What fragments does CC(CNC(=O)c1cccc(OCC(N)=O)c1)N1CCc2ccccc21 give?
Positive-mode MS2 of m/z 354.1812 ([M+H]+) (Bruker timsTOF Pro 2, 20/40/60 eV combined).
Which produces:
strong (>30%): 178.050 235.109
medium (5-30%): 105.034 121.029 132.045 133.030 354.182
weak (<5%): 77.039
Collision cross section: 189.6
